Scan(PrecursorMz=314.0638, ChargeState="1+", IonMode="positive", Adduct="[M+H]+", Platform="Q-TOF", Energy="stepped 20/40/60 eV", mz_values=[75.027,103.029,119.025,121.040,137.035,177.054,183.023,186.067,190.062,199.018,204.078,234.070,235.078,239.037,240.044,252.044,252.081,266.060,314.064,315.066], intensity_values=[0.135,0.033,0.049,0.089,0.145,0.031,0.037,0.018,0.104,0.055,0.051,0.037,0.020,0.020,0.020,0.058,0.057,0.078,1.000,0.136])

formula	C12H15N3O3S2
smiles	CSC(C)Cc1nc(-c2ccnc(S(C)(=O)=O)c2)no1
